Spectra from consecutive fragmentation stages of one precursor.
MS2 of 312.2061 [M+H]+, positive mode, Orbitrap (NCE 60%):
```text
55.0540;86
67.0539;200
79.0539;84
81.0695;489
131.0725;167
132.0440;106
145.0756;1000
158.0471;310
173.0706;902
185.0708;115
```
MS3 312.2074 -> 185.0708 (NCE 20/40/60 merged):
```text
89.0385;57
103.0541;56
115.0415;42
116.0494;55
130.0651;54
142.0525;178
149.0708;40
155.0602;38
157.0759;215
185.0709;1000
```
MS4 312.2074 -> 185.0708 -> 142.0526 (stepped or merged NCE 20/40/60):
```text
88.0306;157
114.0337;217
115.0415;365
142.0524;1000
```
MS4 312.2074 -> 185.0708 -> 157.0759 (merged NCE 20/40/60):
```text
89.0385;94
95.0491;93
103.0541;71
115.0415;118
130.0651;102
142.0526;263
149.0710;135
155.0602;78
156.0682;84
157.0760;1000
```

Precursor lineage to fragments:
C19H26N3O+ -(C8H17N)-> C11H9N2O+ -(C2H3O)-> C9H6N2+
C19H26N3O+ -(C8H17N)-> C11H9N2O+ -(CO)-> C10H9N2+
What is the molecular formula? C19H25N3O
Propose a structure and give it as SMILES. C1CCCC2C(CC1)CN2C(=O)Nc1ccc2ccn(C)c2c1
